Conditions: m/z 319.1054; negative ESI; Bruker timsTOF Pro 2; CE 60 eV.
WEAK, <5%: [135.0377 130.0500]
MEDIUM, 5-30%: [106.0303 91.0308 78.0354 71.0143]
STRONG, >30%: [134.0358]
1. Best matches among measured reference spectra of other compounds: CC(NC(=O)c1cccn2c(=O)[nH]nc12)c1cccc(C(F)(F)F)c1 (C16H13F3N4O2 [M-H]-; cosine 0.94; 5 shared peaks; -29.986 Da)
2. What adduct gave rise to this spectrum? [M-H]-
3. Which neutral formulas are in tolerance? C16H26Cl2S (-1.7 ppm), C14H16N4O5 (+1.9 ppm), C16H23Cl2FO (+5.2 ppm), C9H14F2N8O3 (-9.4 ppm), C17H18F2N2S (-10.0 ppm); 57 CHNOPSFCl formulas within 10 ppm
4. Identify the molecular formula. C14H16N4O5
5. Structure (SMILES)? O=C(O)C1COCCN1C(=O)CCn1nc2ccccn2c1=O
6. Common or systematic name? 4-(3-{3-oxo-2H,3H-[1,2,4]triazolo[4,3-a]pyridin-2-yl}propanoyl)morpholine-3-carboxylic acid
